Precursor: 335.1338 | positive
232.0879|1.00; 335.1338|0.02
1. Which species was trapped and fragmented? [M+H]+
2. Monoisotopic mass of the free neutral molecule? 334.1264
3. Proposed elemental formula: C16H19FN4OS
4. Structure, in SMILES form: Cc1cc(C)n(-c2ccc(NC(=O)N3CCSCC3)cc2F)n1
5. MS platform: Orbitrap ID-X
6. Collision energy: NCE 30%
